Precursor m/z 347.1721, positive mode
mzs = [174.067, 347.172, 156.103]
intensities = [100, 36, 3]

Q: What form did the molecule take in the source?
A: [M+H]+
Q: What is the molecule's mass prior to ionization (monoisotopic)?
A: 346.1641
Q: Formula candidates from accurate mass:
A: C17H22N4O4 (+2.1 ppm), C12H23ClN8O2 (+4.5 ppm), C10H27FN6O2S2 (+7.9 ppm); 54 CHNOPSFCl formulas within 10 ppm
Q: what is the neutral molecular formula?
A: C17H22N4O4
Q: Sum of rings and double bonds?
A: 9
Q: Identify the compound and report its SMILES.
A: COCC1(C(=O)O)CCCN(C(=O)c2cnn3c(C)cc(C)nc23)C1
Q: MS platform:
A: Bruker timsTOF Pro 2
Q: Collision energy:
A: 20 eV
Q: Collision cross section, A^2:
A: 178.5
